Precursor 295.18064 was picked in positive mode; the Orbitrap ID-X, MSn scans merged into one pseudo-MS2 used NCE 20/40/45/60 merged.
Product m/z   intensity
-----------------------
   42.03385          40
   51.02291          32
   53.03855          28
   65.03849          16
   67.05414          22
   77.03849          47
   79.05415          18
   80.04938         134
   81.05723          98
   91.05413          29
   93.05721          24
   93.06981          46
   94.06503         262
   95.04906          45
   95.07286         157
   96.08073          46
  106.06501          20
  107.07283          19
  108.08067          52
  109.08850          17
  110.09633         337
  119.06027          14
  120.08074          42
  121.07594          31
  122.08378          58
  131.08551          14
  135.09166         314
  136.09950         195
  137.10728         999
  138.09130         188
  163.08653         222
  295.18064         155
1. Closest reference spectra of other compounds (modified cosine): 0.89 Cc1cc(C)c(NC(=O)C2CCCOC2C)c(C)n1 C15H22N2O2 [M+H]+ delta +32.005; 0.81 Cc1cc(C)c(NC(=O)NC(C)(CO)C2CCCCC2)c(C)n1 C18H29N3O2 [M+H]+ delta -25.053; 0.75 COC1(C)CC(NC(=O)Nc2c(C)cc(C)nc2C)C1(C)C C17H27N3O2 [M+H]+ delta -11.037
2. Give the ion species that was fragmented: [M+H]+
3. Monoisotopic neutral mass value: 294.1732
4. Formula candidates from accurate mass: C19H22N2O (+0.5 ppm), C9H20F2N8O (+1.9 ppm), C16H23FN2O2 (-3.4 ppm), C14H22F4N2 (+4.9 ppm); 6 CHNOPSFCl formulas within 5 ppm
5. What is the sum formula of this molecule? C19H22N2O
6. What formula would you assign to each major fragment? 163.08653 C9H11N2O+; 137.10728 C8H13N2+; 136.09950 C8H12N2+; 135.09166 C8H11N2+; 122.08378 C7H10N2+; 108.08067 C7H10N+; 93.06981 C7H9+; 77.03849 C6H5+
7. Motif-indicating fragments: 77.03849 = phenyl
8. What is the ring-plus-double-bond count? 10
9. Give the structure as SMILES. Cc1cc(C)c(NC(=O)C2CC2c2ccccc2C)c(C)n1
